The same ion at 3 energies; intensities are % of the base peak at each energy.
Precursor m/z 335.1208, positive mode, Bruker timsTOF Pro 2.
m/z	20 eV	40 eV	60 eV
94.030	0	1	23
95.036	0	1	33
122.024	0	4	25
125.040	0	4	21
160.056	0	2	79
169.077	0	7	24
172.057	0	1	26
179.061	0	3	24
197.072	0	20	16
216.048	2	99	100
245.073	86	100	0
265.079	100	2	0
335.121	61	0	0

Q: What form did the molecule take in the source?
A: [M+H]+
Q: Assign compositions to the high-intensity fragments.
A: 265.079 C13H11F2N2O2+; 245.073 C13H10FN2O2+; 179.061 C12H7N2+; 172.057 C8H8F2NO+; 95.036 C5H5NO+
Q: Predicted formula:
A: C17H16F2N2O3
Q: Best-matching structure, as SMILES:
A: O=C(Nc1cccc(C(F)F)c1)c1ccnc(OC2CCOC2)c1
